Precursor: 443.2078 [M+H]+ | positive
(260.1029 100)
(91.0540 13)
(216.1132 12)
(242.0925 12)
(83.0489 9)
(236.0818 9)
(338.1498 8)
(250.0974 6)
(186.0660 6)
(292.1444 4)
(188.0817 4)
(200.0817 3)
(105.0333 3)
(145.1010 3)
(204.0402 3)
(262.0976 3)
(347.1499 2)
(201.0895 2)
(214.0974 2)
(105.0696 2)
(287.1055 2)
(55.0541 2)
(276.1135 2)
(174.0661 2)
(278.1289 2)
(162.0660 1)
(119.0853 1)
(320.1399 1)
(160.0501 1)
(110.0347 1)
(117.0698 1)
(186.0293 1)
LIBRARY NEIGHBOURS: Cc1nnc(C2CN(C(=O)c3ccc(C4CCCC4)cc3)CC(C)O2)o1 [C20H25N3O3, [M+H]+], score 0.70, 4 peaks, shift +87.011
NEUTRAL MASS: 442.2005
FORMULA: C26H26N4O3
FRAGMENTS: 242.0925 C13H12N3O2+, 216.1132 C12H14N3O+, 91.0540 C7H7+
DIAGNOSTIC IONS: 91.0540 = benzyl/tropylium
SMILES: c1ccccc1C1C2=C(CC(C)(C)CC2=O)Nc2c(C(=O)Nc3cccc(OC)c3)cnn21
INSTRUMENT: Orbitrap ID-X
COLLISION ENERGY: 60% (normalized)
